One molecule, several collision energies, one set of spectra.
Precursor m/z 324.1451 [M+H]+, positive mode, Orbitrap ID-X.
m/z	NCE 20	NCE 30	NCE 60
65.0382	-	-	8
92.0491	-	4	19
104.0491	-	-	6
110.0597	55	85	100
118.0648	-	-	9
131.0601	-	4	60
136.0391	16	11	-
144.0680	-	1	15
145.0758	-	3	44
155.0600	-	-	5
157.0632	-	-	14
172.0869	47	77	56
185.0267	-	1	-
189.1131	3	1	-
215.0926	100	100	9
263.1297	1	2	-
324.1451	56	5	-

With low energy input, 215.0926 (C11H11N4O+) is the prominent product ion; with high energy input, 110.0597 (C6H8NO+) is.
Main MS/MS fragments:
215.0926 C11H11N4O+, 172.0869 C10H10N3+, 157.0632 C9H7N3+, 136.0391 C7H6NO2+, 110.0597 C6H8NO+, 92.0491 C6H6N+
Give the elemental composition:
C17H17N5O2
Connectivity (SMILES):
Cn1cc(-c2ncccc2CNC(=O)OCc2ccccn2)cn1
